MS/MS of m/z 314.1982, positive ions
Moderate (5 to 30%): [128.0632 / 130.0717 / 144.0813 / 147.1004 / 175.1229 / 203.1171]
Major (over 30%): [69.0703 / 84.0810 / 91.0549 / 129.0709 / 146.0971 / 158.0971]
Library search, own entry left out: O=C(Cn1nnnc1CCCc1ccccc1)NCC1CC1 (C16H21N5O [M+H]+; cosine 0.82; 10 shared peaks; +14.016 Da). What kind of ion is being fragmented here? [M+H]+. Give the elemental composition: C17H23N5O. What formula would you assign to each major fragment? 91.0549 C7H7+, 84.0810 C5H10N+, 69.0703 C5H9+. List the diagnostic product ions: 91.0549 = benzyl/tropylium. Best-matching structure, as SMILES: CC(NC(=O)Cn1nnnc1CCCc1ccccc1)C1CC1. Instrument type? Bruker timsTOF Pro 2. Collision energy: 40 eV. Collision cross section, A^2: 178.1.
